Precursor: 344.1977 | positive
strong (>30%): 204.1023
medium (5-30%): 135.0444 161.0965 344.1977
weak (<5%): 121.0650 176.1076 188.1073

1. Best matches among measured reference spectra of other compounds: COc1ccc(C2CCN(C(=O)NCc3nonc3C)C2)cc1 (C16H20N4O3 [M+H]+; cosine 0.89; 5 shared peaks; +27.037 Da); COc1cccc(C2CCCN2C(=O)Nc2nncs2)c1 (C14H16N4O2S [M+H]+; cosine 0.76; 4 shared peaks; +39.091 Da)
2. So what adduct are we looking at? [M+H]+
3. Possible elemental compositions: C19H25N3O3 (+2.4 ppm), C16H29ClF3NO (+4.2 ppm), C11H30ClN7OS (-4.9 ppm); 39 CHNOPSFCl formulas within 10 ppm
4. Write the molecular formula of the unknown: C19H25N3O3
5. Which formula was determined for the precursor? C19H26N3O3+
6. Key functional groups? methoxy; urea; benzene ring; pyrrolidine
7. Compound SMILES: COc1ccc(C2CCN(C(=O)Nc3c(C)noc3C(C)C)C2)cc1
8. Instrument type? Bruker timsTOF Pro 2
9. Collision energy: 20 eV
10. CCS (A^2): 189.9
